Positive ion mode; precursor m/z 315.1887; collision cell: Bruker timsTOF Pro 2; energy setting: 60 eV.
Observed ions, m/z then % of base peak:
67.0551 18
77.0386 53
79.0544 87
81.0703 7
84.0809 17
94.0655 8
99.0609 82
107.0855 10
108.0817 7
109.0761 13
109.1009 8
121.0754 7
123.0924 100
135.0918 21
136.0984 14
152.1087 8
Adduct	[M+H]+
Formula	C16H24F2N2O2
Smiles	CC(C)(C)C1OCCC1c1noc(C2CCCC(F)(F)C2)n1
